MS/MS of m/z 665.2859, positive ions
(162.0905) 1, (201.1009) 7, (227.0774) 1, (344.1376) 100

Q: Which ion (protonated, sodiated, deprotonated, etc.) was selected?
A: [2M+Na]+
Q: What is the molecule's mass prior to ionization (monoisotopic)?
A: 321.1477
Q: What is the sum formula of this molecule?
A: C19H19N3O2
Q: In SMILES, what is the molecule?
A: CC(=O)Nc1cccc(C(C)NC(=O)c2cc3ccccc3[nH]2)c1
Q: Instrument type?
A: Bruker timsTOF Pro 2
Q: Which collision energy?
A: 60 eV
Q: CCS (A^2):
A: 247.8
